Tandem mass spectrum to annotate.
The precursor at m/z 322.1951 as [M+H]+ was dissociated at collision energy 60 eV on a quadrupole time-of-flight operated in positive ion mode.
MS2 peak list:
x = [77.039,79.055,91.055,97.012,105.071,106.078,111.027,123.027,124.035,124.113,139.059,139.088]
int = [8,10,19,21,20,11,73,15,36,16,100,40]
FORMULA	C17H27N3OS
RDBE	6
GROUPS	tertiary amine; urea; pyrrolidine; thiophene
SMILES	Cc1cc(C(C)NC(=O)N2CCC(N3CCCC3)C2)c(C)s1
NAME	N-[1-(2,5-dimethylthiophen-3-yl)ethyl]-[1,3'-bipyrrolidine]-1'-carboxamide
